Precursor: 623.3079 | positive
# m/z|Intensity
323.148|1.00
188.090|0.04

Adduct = [2M+Na]+
Neutral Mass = 300.1586
Formula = C16H20N4O2
Precursor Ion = C32H40N8NaO4+
Fragments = 323.148 C16H20N4NaO2+
Instrument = Bruker timsTOF Pro 2
Collision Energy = 60 eV
Ccs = 253.1
